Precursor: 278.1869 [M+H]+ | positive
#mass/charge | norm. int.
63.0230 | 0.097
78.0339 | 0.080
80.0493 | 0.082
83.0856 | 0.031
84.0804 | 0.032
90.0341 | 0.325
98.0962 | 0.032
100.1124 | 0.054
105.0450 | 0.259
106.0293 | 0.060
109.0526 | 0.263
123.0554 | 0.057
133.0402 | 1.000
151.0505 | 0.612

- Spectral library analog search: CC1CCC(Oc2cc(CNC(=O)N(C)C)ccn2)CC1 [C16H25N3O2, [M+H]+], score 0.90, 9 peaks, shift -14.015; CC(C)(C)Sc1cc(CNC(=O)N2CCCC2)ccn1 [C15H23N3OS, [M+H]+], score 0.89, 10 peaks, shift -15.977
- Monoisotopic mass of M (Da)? 277.1790
- Best-fit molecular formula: C15H23N3O2
- Which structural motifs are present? urea, pyridine, piperidine
- Predicted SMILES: CCOc1cc(CNC(=O)N2CCCC(C)C2)ccn1
- Annotated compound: N-[(2-ethoxypyridin-4-yl)methyl]-3-methylpiperidine-1-carboxamide
- MS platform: Bruker timsTOF Pro 2
- Energy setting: 60 eV
- Collision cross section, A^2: 171.1
